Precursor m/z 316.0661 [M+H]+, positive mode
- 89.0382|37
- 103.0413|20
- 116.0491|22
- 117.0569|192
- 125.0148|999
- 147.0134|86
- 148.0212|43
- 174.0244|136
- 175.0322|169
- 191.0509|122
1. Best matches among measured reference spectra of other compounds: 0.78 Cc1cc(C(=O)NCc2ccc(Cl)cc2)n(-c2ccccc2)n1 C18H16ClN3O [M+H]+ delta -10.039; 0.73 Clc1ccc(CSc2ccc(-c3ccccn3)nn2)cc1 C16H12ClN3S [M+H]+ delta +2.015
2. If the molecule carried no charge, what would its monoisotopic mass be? 315.0597
3. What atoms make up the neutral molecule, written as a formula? C16H14ClN3S
4. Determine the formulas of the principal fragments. 175.0322 C9H7N2S+; 174.0244 C9H6N2S+; 125.0148 C7H6Cl+
5. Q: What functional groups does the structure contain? thioether; benzene ring; imidazole; aryl chloride
6. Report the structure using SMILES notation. Nn1cc(-c2ccccc2)nc1SCc1ccccc1Cl
7. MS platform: Orbitrap ID-X
8. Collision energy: NCE 60%
